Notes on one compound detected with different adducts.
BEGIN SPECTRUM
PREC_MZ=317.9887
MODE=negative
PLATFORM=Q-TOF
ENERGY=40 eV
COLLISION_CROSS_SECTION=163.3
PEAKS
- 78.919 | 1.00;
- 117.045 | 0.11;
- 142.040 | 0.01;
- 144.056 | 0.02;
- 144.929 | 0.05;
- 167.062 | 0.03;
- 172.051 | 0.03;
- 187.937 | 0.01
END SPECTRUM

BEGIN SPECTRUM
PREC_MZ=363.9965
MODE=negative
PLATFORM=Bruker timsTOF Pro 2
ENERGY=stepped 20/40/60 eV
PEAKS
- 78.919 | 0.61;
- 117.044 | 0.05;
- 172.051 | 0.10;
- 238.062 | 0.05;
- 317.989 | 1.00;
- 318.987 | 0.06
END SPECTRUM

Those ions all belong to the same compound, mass 318.9960 from 317.9887 as [M-H]-; 318.9983 from 363.9965 as [M+HCOO]-.
1. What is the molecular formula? C13H10BrN3O2
2. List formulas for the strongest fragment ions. from the [M-H]- precursor, 172.051 C9H6N3O-; 144.929 C4H2BrO-; 117.045 C7H5N2-; 78.919 Br-
3. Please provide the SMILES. O=C(NCc1nc2ccccc2[nH]1)c1ccoc1Br
4. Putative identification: N-[(1H-1,3-benzodiazol-2-yl)methyl]-2-bromofuran-3-carboxamide
